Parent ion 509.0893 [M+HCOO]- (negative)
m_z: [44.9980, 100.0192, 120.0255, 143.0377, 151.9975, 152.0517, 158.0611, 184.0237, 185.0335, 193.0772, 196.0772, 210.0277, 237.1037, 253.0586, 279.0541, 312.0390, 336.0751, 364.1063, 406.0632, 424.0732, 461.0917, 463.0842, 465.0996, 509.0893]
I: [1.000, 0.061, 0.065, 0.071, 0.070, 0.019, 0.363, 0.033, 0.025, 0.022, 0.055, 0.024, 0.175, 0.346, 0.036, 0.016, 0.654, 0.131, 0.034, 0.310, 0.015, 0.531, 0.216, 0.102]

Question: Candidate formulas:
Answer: C18H18Cl2F4N6 (+1.0 ppm), C24H15F3N4OS (-1.7 ppm), C10H22Cl2F4N8O2S (+2.4 ppm), C21H16F4N4O2S (-4.1 ppm); 211 CHNOPSFCl formulas within 5 ppm
Question: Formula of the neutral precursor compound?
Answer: C21H16F4N4O2S
Question: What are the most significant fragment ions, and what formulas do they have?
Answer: 465.0996 C21H17F4N4O2S-; 463.0842 C21H15F4N4O2S-; 158.0611 C10H8NO-
Question: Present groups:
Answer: amide; lactam; aniline nitrogen; nitrile; benzene ring; trifluoromethyl; aryl fluoride
Question: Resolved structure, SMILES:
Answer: CNC(=O)c1ccc(N2C(=S)N(c3ccc(C#N)c(C(F)(F)F)c3)C(=O)C2(C)C)cc1F
Question: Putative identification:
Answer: Enzalutamide
Question: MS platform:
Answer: Orbitrap ID-X
Question: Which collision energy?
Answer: stepped or merged NCE 15/20/60
